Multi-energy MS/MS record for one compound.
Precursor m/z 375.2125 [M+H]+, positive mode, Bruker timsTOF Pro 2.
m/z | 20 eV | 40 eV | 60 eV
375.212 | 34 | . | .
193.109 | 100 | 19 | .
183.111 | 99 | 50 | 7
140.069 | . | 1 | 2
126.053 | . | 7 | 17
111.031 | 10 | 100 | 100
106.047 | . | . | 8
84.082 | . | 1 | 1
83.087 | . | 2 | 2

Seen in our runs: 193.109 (C9H13N4O+) tops the low-energy scan, 111.031 (C3H3N4O+) tops the high-energy scan.
Peak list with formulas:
193.109 C9H13N4O+; 183.111 C7H14F3N2+; 126.053 C4H7F3N+; 111.031 C3H3N4O+
Suggest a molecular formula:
C16H25F3N6O
Propose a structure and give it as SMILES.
C1CCCC(n2cnc(NC(=O)N3CCN(CC(F)(F)F)C(C)C3)n2)C1
Any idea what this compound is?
N-(1-cyclohexyl-1H-1,2,4-triazol-3-yl)-3-methyl-4-(2,2,2-trifluoroethyl)piperazine-1-carboxamide
